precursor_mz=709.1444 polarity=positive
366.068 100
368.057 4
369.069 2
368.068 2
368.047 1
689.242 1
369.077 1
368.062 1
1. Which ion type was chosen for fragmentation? [2M+Na]+
2. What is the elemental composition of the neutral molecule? C20H13N3OS
3. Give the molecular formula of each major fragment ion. 366.068 C20H13N3NaOS+
4. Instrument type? Bruker timsTOF Pro 2
5. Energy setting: 40 eV
6. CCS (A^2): 241.3
